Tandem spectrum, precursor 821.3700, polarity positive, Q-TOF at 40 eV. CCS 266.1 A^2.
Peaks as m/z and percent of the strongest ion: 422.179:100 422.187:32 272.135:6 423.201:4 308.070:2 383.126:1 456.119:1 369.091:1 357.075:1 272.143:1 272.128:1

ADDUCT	[2M+Na]+
FORMULA	C20H25N5O4
SMILES	CCOC(=O)c1ccc(N2CCCN(C(=O)Nc3cccnc3OC)CC2)nc1
